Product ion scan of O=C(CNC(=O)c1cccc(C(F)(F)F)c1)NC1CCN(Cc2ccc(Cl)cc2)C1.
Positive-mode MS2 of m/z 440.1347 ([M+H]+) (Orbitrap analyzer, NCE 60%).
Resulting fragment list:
89.0383=2 = C7H5+ | 125.0151=100 = C7H6Cl+ | 173.0211=7 = C8H4F3O+
